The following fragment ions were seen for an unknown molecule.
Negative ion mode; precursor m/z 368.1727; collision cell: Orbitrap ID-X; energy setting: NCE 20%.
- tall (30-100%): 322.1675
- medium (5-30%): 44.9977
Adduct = [M+HCOO]-
Precursor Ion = C19H22N5O3-
Fragments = 322.1675 C18H20N5O-
Neutral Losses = CH2O2 (formic acid from the adduct) to 322.1675
Formula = C18H21N5O
Smiles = Cn1cc(C(=O)Nc2cccc(-c3cn[nH]c3)c2)c(C(C)(C)C)n1
